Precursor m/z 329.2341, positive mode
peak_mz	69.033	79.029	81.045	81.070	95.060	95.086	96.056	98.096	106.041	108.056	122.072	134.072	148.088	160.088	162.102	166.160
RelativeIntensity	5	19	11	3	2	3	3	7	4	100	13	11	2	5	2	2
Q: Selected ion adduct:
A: [M+H]+
Q: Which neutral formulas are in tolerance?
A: C19H28N4O (+1.6 ppm), C16H29FN4O2 (-1.9 ppm), C17H33N2O2P (-3.5 ppm), C9H29FN10S (-4.0 ppm); 14 CHNOPSFCl formulas within 10 ppm
Q: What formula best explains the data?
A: C19H28N4O
Q: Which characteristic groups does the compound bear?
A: amide, piperidine, pyrimidine
Q: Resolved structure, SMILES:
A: O=C(C1CC1)N1CCCCCC1C1CCN(c2ncccn2)CC1
Q: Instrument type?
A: Bruker timsTOF Pro 2
Q: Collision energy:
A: 60 eV
Q: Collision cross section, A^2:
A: 175.1
